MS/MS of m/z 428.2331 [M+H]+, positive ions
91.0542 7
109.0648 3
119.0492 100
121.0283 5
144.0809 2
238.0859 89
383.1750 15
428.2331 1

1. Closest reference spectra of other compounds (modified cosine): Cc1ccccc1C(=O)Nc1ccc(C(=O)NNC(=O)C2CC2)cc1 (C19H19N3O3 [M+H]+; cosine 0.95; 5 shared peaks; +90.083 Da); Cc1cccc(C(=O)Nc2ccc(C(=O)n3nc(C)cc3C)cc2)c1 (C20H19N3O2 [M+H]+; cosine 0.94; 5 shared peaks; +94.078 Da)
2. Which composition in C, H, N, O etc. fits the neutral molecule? C27H29N3O2
3. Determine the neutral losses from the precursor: C2H7N (dimethylamine or ethylamine) to 383.1750
4. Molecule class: Benzenoids > Benzene and substituted derivatives > Anilides
5. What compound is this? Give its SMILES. Cc1ccccc1C(=O)Nc1ccc(C(=O)N2CCCC(N(C)C)c3ccccc32)cc1
6. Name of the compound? Mozavaptan
7. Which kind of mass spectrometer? Orbitrap ID-X
8. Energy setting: merged NCE 20/30/60
